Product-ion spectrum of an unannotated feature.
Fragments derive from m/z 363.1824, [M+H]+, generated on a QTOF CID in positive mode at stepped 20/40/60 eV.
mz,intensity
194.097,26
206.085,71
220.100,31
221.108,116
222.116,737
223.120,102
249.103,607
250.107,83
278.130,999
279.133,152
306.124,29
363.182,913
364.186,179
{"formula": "C21H22N4O2", "smiles": "CCN1CN(C(=O)c2ccc3c(c2)ncn3-c2cc(C)ccc2C)CC1=O"}
